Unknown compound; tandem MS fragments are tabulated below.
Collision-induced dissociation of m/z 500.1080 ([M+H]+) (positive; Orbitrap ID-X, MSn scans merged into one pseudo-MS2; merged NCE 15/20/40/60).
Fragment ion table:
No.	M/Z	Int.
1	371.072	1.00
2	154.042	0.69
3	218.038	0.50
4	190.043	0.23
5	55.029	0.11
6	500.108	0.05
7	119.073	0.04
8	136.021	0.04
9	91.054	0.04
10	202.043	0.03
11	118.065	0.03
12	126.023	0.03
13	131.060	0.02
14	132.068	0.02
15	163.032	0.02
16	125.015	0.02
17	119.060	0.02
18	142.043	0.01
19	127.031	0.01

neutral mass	499.1016
fragments	371.072 C18H16ClN4OS+, 218.038 C10H8N3OS+, 190.043 C9H8N3S+, 154.042 C8H9ClN+, 119.073 C8H9N+
formula	C22H22ClN7OS2
smiles	CCc1nnc(NC(=O)CSc2nnc(CNc3ccc(C)c(Cl)c3)n2-c2ccccc2)s1
